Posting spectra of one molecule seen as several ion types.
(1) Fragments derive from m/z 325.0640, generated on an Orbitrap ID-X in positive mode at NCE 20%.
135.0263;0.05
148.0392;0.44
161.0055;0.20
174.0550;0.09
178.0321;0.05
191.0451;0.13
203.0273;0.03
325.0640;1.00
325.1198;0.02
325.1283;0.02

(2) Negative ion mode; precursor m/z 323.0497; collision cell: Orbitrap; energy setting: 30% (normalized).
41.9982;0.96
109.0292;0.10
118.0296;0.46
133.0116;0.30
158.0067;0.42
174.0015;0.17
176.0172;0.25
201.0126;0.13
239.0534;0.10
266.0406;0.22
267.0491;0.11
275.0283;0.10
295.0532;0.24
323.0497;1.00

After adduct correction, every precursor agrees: 324.0567 from 325.0640 as [M+H]+; 324.0570 from 323.0497 as [M-H]-.
Based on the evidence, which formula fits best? C17H12N2O3S. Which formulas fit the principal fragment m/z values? from the [M-H]- precursor, 176.0172 C9H6NOS-; 158.0067 C9H4NS-; 133.0116 C8H5S-; 118.0296 C7H4NO-; 41.9982 CNO-. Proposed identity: N'-(1,3-benzodioxol-5-ylmethylene)-1-benzothiophene-3-carbohydrazide. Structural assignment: c1ccc2c(C(=O)NN=Cc3ccc4c(c3)OCO4)csc2c1.
